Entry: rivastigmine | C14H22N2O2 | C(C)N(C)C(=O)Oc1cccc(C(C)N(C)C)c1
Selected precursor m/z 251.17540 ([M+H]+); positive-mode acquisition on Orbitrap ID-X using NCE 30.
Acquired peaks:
46.06494 44 C2H8N+
58.02848 15 C2H4NO+
58.06485 4 C3H8N+
86.05971 98 C4H8NO+
206.11769 100 C12H16NO2+
